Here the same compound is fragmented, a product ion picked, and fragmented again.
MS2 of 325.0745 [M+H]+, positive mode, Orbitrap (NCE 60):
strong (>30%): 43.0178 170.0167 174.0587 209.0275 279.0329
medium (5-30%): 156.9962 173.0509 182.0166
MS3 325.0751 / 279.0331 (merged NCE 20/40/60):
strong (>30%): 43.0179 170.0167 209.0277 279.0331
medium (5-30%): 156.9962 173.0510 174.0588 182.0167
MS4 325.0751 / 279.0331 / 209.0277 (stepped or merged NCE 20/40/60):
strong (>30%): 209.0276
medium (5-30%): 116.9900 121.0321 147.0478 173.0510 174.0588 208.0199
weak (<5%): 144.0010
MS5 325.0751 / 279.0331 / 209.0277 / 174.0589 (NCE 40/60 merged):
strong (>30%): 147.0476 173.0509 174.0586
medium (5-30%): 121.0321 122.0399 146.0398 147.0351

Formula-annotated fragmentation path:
C15H15ClFN2O3+, minus C2H6O gives C13H9ClFN2O2+, minus C3H2O2 gives C10H7ClFN2+, minus Cl gives C10H7FN2+
Q: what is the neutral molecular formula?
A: C15H14ClFN2O3
Q: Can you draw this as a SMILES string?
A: CCOC(=O)c1nn(-c2ccc(F)cc2Cl)c(C)c1C(C)=O
